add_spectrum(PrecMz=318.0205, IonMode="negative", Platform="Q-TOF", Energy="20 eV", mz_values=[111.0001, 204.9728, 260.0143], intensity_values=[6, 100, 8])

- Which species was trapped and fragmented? [M-H]-
- Mass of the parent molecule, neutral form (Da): 319.0281
- What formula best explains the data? C12H14ClNO5S
- Write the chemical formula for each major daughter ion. 260.0143 C10H11ClNO3S-; 204.9728 C7H6ClO3S-; 111.0001 C6H4Cl-
- Functional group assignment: carboxylic acid; methoxy; sulfonamide; benzene ring; aryl chloride
- Structure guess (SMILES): C=CCN(CC(=O)O)S(=O)(=O)c1ccc(OC)c(Cl)c1
